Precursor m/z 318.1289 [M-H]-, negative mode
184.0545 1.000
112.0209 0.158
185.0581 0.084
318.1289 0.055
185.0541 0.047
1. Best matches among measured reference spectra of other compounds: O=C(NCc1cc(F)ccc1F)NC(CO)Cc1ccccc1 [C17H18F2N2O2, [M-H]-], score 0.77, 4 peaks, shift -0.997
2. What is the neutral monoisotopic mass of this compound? 319.1354
3. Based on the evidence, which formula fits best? C16H21N3O2S
4. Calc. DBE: 8
5. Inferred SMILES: Cc1nc(CNC(=O)NC(CO)Cc2ccccc2)sc1C
6. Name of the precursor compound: 3-[(4,5-dimethyl-1,3-thiazol-2-yl)methyl]-1-(1-hydroxy-3-phenylpropan-2-yl)urea
7. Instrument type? Bruker timsTOF Pro 2
8. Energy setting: stepped 20/40 eV
9. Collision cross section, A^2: 181.9
